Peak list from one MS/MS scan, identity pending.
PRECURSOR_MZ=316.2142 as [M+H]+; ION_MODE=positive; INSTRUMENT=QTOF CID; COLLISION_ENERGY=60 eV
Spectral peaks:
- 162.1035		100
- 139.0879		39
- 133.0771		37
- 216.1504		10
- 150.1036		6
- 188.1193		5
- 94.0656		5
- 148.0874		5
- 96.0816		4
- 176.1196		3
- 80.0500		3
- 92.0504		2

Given [M+H]+, one obtains M = 316.2142 - 1.0073 = 315.2069 Da.
10 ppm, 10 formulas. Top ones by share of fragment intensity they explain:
C14H26FN5O2 -0.4 ppm, 98%
C15H30N3O2P -2.0 ppm, 98%
C16H30ClN3O -2.6 ppm, 47%
C17H25N5O +3.2 ppm, 100%
C14H29N5OS -7.5 ppm, 29%
Looks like C17H25N5O is the answer: fragments fit, +3.2 ppm, RDBE 8.
Observed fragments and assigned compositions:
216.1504 C13H18N3+, loss of C4H8N2O
188.1193 C11H14N3+, loss of C6H12N2O
162.1035 C9H12N3+, loss of C8H14N2O
150.1036 C8H12N3+, loss of C9H14N2O
148.0874 C8H10N3+, loss of C9H16N2O
139.0879 C7H11N2O+, loss of C10H15N3
133.0771 C8H9N2+, loss of C9H17N3O
96.0816 C6H10N+, loss of C11H16N4O
94.0656 C6H8N+, loss of C11H18N4O
Assign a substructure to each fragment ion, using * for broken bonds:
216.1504 *C1CCN(c2cc(C)nc(C3CC3)n2)CC1
150.1036 *N(*)c1cc(C)nc(C2CC2)n1
148.0874 *N(*)c1cc(C)nc(C2CC2)n1
133.0771 *c1cc(C)nc(C2CC2)n1
Structure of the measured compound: 1-[1-(2-cyclopropyl-6-methylpyrimidin-4-yl)piperidin-4-yl]-1,3-diazinan-2-one, C17H25N5O, Cc1cc(N2CCC(N3CCCNC3=O)CC2)nc(C2CC2)n1.
